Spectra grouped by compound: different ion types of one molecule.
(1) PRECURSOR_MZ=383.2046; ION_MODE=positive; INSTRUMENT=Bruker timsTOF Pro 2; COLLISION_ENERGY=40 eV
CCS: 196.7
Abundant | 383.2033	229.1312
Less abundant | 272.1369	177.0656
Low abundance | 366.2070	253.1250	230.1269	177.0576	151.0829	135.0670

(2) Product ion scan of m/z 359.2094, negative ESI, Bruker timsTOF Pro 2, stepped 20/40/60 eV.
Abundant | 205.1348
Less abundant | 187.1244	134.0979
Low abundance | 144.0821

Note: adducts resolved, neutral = 360.2154 from 383.2046 as [M+Na]+, 360.2167 from 359.2094 as [M-H]-.
formula: C19H28N4O3
fragments: from the [M+Na]+ precursor, 272.1369 C13H19N3NaO2+, 253.1250 C9H18N4NaO3+, 229.1312 C12H18N2NaO+, 177.0656 C9H9N2O2+
smiles: Cc1cc(C)c(NC(=O)CN(C)C(=O)NC2CCCCNC2=O)c(C)c1
